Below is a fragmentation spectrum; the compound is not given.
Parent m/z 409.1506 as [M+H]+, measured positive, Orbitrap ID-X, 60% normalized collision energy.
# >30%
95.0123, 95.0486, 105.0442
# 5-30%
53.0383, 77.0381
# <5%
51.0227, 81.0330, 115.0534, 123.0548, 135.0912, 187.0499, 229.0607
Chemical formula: C21H20N4O5. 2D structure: COc1cc(=O)n(-c2ccccc2)nc1C(=O)N1CCN(C(=O)c2ccco2)CC1.
